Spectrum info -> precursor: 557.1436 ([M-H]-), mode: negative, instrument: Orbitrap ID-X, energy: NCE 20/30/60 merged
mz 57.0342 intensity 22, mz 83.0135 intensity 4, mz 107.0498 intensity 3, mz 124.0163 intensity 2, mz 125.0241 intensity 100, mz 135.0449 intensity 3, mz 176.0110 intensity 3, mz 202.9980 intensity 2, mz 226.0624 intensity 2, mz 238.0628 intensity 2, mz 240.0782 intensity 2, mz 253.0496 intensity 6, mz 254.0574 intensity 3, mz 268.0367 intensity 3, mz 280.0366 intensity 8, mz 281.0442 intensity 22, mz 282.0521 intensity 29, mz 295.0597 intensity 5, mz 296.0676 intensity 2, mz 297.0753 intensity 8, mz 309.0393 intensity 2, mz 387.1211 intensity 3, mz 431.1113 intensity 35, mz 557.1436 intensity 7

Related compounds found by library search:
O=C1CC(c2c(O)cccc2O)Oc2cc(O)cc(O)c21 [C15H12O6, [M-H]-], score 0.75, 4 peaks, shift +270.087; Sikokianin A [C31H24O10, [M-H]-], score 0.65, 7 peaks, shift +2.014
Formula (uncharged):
C31H26O10
Which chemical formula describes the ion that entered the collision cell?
C31H25O10-
Can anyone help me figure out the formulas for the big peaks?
431.1113 C25H19O7-, 282.0521 C16H10O5-, 281.0442 C16H9O5-, 125.0241 C6H5O3-, 57.0342 C3H5O-
What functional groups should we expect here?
ketone; phenol; alcohol; methoxy; benzene ring
Annotation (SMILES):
c1cc(C2Oc3cc(O)c(C4C(=O)c5c(O)cc(O)cc5OC4c4ccc(OC)cc4)c(O)c3CC2O)ccc1O
